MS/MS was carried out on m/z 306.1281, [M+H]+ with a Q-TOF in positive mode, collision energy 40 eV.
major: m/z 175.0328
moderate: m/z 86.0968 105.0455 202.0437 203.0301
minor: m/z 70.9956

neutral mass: 305.1198
fragments: 202.0437 C10H8N3S+; 175.0328 C9H7N2S+; 86.0968 C5H12N+
formula: C15H19N3O2S
rdbe: 8
groups: amide, alcohol, pyridine, thiazole
smiles: CCC(NC(=O)Cc1csc(-c2ccccn2)n1)C(C)O
